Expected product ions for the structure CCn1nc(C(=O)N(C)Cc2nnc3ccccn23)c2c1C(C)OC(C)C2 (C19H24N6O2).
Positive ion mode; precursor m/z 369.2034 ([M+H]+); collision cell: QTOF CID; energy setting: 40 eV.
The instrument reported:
- 30-100%: 132.0561 207.1135
- 5-30%: 163.0872
- 0-5%: 78.0338 135.0556
CCS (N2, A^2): 195.1
